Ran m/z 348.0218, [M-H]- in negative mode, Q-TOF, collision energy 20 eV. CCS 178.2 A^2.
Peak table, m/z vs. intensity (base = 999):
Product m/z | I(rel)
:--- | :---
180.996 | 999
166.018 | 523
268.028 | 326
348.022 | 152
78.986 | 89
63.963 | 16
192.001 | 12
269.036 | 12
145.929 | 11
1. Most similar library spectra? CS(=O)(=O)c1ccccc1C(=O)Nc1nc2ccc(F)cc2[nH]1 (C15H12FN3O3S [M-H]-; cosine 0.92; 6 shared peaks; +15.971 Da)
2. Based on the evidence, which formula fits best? C15H12ClN3O3S
3. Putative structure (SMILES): c12cc(Cl)ccc1nc(NC(=O)c1ccccc1S(C)(=O)=O)[nH]2
